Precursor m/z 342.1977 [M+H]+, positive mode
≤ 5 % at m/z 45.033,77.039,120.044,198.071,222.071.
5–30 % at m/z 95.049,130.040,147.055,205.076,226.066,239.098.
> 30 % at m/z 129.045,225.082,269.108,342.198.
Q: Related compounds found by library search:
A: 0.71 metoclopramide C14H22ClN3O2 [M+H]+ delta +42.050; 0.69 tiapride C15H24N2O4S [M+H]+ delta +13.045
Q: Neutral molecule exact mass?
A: 341.1903
Q: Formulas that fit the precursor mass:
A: C20H24FN3O (+0.2 ppm), C17H25F2N3O2 (-3.1 ppm), C18H29FNO2P (-4.6 ppm), C13H21F2N9 (+4.8 ppm); 15 CHNOPSFCl formulas within 5 ppm
Q: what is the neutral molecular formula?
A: C20H24FN3O
Q: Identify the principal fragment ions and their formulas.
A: 269.108 C16H14FN2O+, 225.082 C14H10FN2+, 129.045 C8H5N2+
Q: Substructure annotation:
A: lactam; tertiary amine; aniline nitrogen; benzene ring; aryl fluoride
Q: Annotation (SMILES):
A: CCN(CC)CCN1C(=O)c2ccccc2NC1c1cccc(F)c1
Q: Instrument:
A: Orbitrap ID-X, MSn scans merged into one pseudo-MS2
Q: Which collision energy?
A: stepped or merged NCE 20/30/40/60
